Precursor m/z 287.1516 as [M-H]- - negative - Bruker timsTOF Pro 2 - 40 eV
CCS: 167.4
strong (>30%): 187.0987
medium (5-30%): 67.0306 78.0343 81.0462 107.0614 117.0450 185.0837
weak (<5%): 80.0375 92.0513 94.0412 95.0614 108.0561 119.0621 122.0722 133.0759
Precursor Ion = C15H19N4O2-
Formula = C15H20N4O2
Smiles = CCn1ccnc1CN(CCC(=O)O)Cc1cccnc1
